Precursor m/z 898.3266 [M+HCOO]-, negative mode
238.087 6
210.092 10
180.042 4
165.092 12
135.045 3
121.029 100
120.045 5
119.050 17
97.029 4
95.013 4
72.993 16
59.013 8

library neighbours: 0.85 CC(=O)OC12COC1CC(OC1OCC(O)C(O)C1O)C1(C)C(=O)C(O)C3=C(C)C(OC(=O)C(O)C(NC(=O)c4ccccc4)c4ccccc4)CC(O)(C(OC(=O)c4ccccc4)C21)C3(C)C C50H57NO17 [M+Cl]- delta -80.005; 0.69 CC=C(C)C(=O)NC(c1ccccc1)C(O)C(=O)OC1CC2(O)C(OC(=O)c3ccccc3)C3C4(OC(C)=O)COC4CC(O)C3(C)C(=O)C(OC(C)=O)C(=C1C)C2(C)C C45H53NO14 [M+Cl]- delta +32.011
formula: C47H51NO14
precursor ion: C48H52NO16-
fragments: 165.092 C10H13O2-; 121.029 C7H5O2-; 119.050 C8H7O-
instrument: Orbitrap ID-X
collision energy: NCE 60%
